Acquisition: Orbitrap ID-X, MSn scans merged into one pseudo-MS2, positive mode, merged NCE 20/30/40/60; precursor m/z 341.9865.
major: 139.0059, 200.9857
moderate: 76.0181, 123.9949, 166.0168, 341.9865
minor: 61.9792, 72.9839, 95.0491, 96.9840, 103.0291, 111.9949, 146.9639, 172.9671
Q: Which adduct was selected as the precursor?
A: [M+H]+
Q: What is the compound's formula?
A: C13H9Cl2N3O2S
Q: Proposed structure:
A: O=S(=O)(Nc1nc2cc(Cl)c(Cl)cc2[nH]1)c1ccccc1
Q: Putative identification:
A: N-(5,6-dichloro-1H-benzimidazol-2-yl)benzenesulfonamide
